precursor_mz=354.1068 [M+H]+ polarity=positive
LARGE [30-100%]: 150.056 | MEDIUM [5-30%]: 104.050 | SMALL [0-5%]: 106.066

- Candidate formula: C16H14F3N3O3
- How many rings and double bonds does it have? 10
- Anyone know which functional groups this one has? carboxylic acid; amide; pyridine; trifluoromethyl
- Structure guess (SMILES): Cc1nc(C(F)(F)F)ccc1C(=O)NC(Cc1ccncc1)C(=O)O
- MS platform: Bruker timsTOF Pro 2
- CE: 40 eV
- Collision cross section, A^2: 187.1
